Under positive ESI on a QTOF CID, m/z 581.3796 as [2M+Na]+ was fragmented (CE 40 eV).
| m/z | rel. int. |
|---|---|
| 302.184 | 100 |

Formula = C15H25N3O2
